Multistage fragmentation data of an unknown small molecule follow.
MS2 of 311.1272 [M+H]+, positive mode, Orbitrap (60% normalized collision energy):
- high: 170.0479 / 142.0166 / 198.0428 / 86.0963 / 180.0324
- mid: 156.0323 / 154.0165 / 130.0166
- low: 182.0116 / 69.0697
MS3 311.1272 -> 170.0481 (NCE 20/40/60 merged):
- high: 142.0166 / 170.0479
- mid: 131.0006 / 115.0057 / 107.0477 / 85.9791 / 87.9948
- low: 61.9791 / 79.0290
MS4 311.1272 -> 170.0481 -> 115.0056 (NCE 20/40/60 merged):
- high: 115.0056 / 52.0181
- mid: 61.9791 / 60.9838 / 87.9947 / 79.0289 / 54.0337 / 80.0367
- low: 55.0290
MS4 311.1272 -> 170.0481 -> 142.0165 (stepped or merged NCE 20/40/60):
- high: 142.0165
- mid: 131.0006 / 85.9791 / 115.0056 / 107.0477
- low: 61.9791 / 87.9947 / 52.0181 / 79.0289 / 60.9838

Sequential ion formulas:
C14H20ClN4O2+ -(C7H11NO2)-> C7H9ClN3+ -(C3H5N)-> C4H4ClN2+
C14H20ClN4O2+ -(C7H11NO2)-> C7H9ClN3+ -(C2H4)-> C5H5ClN3+
Formula: C14H19ClN4O2
Smiles: O=C(C1CN(c2ncc(Cl)cn2)CCO1)N1CCCCC1
